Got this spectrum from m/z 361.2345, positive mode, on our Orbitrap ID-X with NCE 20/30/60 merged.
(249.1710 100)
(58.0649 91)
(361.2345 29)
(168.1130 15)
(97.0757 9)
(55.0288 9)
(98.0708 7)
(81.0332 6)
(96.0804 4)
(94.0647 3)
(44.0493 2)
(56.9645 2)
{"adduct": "[M+NH4]+", "neutral_mass": "343.2008", "candidate_formulas": "C14H30FNO7 (+0.1 ppm), C18H25N5O2 (-0.4 ppm), C10H27ClFN9O (-1.3 ppm), C12H31Cl2N7 (-3.3 ppm), C17H29NO6 (+3.5 ppm); 14 CHNOPSFCl formulas within 5 ppm", "formula": "C18H25N5O2", "rdbe": "9", "smiles": "CC(C)(C)OC(=O)N1CCCN(c2cc(-c3ccncc3)[nH]n2)CC1"}
